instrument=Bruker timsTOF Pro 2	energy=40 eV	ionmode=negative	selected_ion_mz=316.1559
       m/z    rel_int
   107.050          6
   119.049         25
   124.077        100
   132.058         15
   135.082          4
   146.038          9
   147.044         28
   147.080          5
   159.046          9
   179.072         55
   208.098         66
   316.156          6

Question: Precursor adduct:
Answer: [M-H]-
Question: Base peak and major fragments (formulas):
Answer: 208.098 C11H14NO3-, 179.072 C10H11O3-, 159.046 C10H7O2-, 147.044 C9H7O2-, 146.038 C9H6O2-, 132.058 C9H8O-, 124.077 C7H10NO-, 119.049 C8H7O-
Question: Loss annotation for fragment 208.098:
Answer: C7H8O
Question: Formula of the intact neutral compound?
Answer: C18H23NO4
Question: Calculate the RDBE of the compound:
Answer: 8
Question: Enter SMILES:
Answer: COc1ccccc1CC(CNC(=O)C1CC=CCC1)C(=O)O
Question: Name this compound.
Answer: 3-[(cyclohex-3-en-1-yl)formamido]-2-[(2-methoxyphenyl)methyl]propanoic acid
